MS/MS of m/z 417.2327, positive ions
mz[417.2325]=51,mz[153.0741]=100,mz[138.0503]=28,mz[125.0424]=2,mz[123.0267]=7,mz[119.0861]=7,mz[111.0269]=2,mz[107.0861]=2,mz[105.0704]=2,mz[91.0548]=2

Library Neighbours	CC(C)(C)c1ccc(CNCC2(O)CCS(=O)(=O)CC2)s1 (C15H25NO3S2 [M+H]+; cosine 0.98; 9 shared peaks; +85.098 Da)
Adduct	[M+H]+
Formula	C22H32N4O2S
Smiles	CC(C)(C)c1ccc(CN2CCCC(n3ncc(N4CCOCC4)cc3=O)C2)s1
Instrument	Bruker timsTOF Pro 2
Collision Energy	stepped 20/40/60 eV
Ccs	210.4
